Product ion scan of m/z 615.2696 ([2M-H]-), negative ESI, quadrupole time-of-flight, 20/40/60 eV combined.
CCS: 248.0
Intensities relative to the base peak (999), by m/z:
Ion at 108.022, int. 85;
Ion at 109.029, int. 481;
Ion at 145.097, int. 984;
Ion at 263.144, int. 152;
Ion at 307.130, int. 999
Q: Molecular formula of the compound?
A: C15H20N2O5
Q: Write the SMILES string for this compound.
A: O1c2ccccc2OCC1C(=O)N(CCN(C)C)CC(=O)O
